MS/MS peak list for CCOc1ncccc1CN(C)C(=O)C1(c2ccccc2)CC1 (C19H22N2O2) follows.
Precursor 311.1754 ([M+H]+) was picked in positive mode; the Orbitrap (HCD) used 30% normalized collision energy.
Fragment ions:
#mz	height
108.0440	100
136.0754	54
176.1070	43
117.0696	39
238.1092	7
110.0597	6
145.0646	5
311.1761	4
